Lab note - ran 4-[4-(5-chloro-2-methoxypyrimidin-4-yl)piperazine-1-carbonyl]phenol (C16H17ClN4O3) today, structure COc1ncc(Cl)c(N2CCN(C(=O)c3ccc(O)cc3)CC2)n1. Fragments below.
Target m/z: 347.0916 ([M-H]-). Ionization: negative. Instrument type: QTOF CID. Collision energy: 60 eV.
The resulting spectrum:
90.0104 (3) | 91.0182 (2) | 92.0261 (23) | 93.0337 (32) | 107.0126 (82) | 109.0279 (3) | 118.0299 (4) | 122.0356 (6) | 135.0448 (3) | 157.0156 (6) | 158.0129 (100) | 160.0410 (4) | 170.0124 (3) | 219.1104 (3) | 225.0626 (2) | 227.0695 (3)
